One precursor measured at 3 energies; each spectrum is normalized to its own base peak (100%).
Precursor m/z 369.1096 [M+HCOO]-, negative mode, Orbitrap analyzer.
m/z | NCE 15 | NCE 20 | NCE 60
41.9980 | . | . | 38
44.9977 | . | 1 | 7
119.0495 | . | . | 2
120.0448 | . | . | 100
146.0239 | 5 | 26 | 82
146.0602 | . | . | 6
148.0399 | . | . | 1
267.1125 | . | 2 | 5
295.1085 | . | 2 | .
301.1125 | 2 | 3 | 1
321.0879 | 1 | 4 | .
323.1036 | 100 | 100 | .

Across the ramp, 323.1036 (C18H15N2O4-) is the base peak at the low end and 120.0448 (C7H6NO-) at the high end.
Q: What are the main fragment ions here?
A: 323.1036 C18H15N2O4-, 146.0239 C8H4NO2-, 120.0448 C7H6NO-, 41.9980 CNO-
Q: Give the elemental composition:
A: C18H16N2O4
Q: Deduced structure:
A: O=C1c2ccccc2C(O)N1CCN1C(=O)c2ccccc2C1O
